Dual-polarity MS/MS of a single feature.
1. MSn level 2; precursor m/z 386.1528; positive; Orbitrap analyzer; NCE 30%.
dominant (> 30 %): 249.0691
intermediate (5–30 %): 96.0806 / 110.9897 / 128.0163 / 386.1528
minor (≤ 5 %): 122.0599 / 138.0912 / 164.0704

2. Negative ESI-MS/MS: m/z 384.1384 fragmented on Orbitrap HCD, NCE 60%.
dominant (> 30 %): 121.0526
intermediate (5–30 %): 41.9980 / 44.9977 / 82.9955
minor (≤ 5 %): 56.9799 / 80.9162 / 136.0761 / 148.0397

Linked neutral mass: 385.1455 from 386.1528 as [M+H]+, 385.1457 from 384.1384 as [M-H]-
Write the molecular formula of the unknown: C20H23N3O3S. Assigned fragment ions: from the [M+H]+ precursor, 249.0691 C12H13N2O2S+; 128.0163 C5H6NOS+; 110.9897 C5H3OS+; 96.0806 C6H10N+. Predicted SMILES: COc1ccc(C)cc1NC(=O)N1CC2CC(NC(=O)c3cccs3)C1C2.
